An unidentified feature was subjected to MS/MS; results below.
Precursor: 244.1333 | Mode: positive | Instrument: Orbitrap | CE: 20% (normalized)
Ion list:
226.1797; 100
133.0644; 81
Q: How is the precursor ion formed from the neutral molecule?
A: [M+H-H2O]+
Q: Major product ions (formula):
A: 133.0644 C9H9O+
Q: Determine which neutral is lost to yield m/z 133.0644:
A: C6H9NO
Q: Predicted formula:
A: C15H19NO3
Q: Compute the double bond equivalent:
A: 7
Q: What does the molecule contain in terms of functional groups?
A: carboxylic acid; amide; benzene ring; piperidine
Q: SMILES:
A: Cc1cc(C)cc(C(=O)N2CCCC(C(=O)O)C2)c1
